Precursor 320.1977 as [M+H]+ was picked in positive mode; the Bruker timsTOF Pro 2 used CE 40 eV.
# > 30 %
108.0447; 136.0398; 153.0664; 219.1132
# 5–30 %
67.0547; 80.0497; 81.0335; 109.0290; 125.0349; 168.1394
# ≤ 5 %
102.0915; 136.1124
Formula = C17H25N3O3
Smiles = COC1CCN(C2CCCC2NC(=O)c2ocnc2C2CC2)C1
